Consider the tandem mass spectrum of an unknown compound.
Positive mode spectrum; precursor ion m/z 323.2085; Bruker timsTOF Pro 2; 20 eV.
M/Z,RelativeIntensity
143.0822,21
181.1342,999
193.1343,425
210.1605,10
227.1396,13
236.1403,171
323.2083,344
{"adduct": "[M+H]+", "formula": "C16H26N4O3", "smiles": "CCn1nccc1C1OCCCC1CNC(=O)NC1CCOC1"}
